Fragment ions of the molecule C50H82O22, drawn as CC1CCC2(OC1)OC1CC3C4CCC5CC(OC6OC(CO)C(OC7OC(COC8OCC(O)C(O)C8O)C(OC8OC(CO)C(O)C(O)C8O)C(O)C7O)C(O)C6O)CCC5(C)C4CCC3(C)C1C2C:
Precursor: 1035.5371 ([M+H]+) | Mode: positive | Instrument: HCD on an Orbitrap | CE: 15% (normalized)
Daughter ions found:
MZ	abundance
711.430	7
579.386	10
417.336	100
399.325	34
325.113	36
295.102	67
259.081	22
163.060	14
145.049	18
133.049	7
